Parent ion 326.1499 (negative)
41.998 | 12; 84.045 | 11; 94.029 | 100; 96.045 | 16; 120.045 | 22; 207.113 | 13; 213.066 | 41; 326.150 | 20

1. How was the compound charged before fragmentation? [M-H]-
2. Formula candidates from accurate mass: C15H25ClF3NO (-1.5 ppm), C18H24ClF2N (+2.0 ppm), C16H23F2N3S (-2.7 ppm), C18H21N3O3 (-3.4 ppm), C11H26N3O6P (+3.8 ppm); 18 CHNOPSFCl formulas within 5 ppm
3. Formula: C18H21N3O3
4. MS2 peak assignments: 213.066 C12H9N2O2-; 207.113 C11H15N2O2-; 120.045 C7H6NO-; 96.045 C5H6NO-; 94.029 C5H4NO-; 84.045 C4H6NO-; 41.998 CNO-
5. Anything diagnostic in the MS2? 41.998 = cyanate
6. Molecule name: 1-[2-(MORPHOLIN-4-YL)ETHYL]-6-OXO-N-PHENYL-1,6-DIHYDROPYRIDINE-3-CARBOXAMIDE
7. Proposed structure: O=C(Nc1ccccc1)c1ccc(=O)n(CCN2CCOCC2)c1
8. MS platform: Orbitrap ID-X
9. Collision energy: NCE 45%
